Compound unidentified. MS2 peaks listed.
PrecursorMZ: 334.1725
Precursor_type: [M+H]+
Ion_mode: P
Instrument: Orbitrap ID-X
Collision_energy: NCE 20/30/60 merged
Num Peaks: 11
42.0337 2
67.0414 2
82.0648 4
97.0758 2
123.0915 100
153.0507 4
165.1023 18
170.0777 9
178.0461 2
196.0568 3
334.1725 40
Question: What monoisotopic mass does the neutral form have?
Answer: 333.1653
Question: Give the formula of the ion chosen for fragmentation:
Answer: C18H22F2N3O+
Question: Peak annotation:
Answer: 170.0777 C9H10F2N+, 165.1023 C9H13N2O+, 153.0507 C9H7F2+, 123.0915 C7H11N2+, 82.0648 C5H8N+
Question: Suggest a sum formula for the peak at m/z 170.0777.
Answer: C9H10F2N+
Question: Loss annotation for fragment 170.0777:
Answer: C9H12N2O
Question: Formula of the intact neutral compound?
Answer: C18H21F2N3O
Question: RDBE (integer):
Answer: 9
Question: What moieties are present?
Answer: amide; benzene ring; pyrazole; aryl fluoride
Question: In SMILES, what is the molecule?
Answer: Cc1n[nH]c(C)c1C(C)CC(=O)N1CCc2c(F)ccc(F)c2C1
